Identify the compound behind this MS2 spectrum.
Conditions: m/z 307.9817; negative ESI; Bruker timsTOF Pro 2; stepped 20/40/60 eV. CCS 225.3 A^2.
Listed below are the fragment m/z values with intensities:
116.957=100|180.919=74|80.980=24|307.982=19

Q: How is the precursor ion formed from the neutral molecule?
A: [M-H]-
Q: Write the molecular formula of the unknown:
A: C10H12ClNO4S2
Q: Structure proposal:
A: CC1CCN(S(=O)(=O)c2ccc(Cl)s2)C1C(=O)O
